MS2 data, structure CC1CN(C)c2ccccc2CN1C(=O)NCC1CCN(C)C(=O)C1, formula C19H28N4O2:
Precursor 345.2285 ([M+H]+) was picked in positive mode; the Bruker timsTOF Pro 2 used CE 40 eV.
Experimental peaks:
No.|Peak m/z|relative abundance %|Ion
1|84.045|2|C4H6NO+
2|91.055|2|C7H7+
3|120.081|13|C8H10N+
4|121.089|14|C8H11N+
5|126.092|13|C7H12NO+
6|132.082|2|C9H10N+
7|134.097|45|C9H12N+
8|144.081|3|C10H10N+
9|145.090|17|C10H11N+
10|148.113|35|C10H14N+
11|160.113|100|C11H14N+
12|162.116|5|C10H14N2+
13|169.098|22|C8H13N2O2+
14|177.139|92|C11H17N2+
15|188.095|4|C11H12N2O+
16|203.118|33|C12H15N2O+
